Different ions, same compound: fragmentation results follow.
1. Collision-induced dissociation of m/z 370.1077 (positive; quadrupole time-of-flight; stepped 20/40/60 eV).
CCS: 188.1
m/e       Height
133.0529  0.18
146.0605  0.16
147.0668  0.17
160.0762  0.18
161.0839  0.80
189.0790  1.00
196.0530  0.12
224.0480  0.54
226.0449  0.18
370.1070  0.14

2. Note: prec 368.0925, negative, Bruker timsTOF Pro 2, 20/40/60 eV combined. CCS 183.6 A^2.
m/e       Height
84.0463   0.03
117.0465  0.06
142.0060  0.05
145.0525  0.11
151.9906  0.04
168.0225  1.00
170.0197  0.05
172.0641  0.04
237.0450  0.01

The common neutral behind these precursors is 369.1004 from 370.1077 as [M+H]+; 369.0998 from 368.0925 as [M-H]-.
FORMULA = C18H16ClN5O2
FRAGMENTS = from the [M-H]- precursor, 168.0225 C8H7ClNO-; 151.9906 C7H3ClNO-; 145.0525 C7H5N4-; 142.0060 C6H5ClNO-; 84.0463 C4H6NO-
SMILES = c1(-c2ccccc2)nnn(C(C)C(=O)N2CCOc3ccc(Cl)cc32)n1
